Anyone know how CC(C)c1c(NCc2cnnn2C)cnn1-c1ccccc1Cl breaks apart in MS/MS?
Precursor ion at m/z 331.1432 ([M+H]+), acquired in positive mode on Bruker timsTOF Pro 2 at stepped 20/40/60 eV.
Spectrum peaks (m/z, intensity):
84.0558 | 87
94.0655 | 9
97.0637 | 7
138.0112 | 13
156.0704 | 8
169.0773 | 7
171.0921 | 23
181.0754 | 8
183.0813 | 11
198.1034 | 30
206.0496 | 8
233.0729 | 9
235.0811 | 9
248.0954 | 61
331.1438 | 100
Ion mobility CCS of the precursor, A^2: 176.5
